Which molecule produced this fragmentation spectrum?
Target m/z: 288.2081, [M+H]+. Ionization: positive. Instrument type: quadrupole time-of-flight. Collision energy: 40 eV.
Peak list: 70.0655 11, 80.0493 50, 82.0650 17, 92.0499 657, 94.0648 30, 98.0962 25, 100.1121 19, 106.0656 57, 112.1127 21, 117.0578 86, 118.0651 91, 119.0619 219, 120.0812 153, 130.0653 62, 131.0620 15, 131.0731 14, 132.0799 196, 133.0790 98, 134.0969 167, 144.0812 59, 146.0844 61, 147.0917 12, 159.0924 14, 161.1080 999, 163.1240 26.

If [M+H]+ is correct, the neutral compound is 288.2081 - 1.0073 = 287.2008 Da.
8 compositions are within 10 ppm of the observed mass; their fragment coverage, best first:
C17H25N3O +3.7 ppm, 82%
C10H22FN9 +9.1 ppm, 44%
C7H23F2N9O +5.1 ppm, 15%
On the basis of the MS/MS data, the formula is C17H25N3O (+3.7 ppm; 7 rings and double bonds).
Subformula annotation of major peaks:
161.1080 C10H13N2+, loss of C7H13NO
132.0799 C9H10N+, loss of C8H16N2O
120.0812 C8H10N+, loss of C9H16N2O
119.0619 C7H7N2+, loss of C10H19NO
118.0651 C8H8N+, loss of C9H18N2O
117.0578 C8H7N+, loss of C9H19N2O
92.0499 C6H6N+, loss of C11H20N2O
What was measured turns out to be CC1CCCN(C(=O)CN(Cc2ccccn2)C2CC2)C1, i.e. C17H25N3O.
